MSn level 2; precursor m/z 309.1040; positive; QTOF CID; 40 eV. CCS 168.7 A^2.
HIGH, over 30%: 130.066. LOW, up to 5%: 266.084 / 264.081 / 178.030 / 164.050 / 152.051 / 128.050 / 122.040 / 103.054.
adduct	[M+H-NH3]+
fragments	178.030 C9H5FNO2+, 164.050 C9H7FNO+, 130.066 C9H8N+
diagnostic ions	130.066 = indolylmethyl (quinolinium)
formula	C18H16FN3O2
groups	amide; benzene ring; indole; aryl fluoride
name	3-fluoro-5-[2-(1H-indol-3-yl)acetamido]-4-methylbenzamide
smiles	Cc1c(F)cc(C(N)=O)cc1NC(=O)Cc1c[nH]c2ccccc12
